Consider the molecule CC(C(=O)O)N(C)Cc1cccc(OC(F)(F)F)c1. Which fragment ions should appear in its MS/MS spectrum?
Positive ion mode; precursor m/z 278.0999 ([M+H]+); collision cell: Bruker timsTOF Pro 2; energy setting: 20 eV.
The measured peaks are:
abundant: m/z 175.037 [C8H6F3O+], 278.100 [C12H15F3NO3+]
less abundant: m/z 232.095 [C11H13F3NO+]
low abundance: m/z 102.055 [C4H8NO2+]
Ion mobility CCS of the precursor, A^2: 158.0
